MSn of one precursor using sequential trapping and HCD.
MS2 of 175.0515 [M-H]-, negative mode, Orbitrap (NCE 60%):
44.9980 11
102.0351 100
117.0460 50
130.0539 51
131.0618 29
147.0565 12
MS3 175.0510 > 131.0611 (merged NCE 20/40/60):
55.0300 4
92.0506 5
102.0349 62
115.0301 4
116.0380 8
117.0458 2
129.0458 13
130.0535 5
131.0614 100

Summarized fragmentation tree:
C9H7N2O2- -(CO2)-> C8H7N2-
formula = C9H8N2O2
smiles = n1cn(CC(=O)O)c2ccccc12
